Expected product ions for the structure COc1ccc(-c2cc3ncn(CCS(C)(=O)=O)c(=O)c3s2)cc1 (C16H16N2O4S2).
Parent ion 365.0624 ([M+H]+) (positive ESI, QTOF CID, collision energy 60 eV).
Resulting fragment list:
[134.061,208]; [158.061,277]; [159.069,291]; [188.017,268]; [203.041,657]; [216.012,306]; [216.036,347]; [231.036,1000]
CCS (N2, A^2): 184.6
